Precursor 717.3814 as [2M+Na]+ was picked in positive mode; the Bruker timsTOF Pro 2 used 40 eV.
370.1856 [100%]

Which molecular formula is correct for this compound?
C17H25N5O3
Which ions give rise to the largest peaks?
370.1856 C17H25N5NaO3+
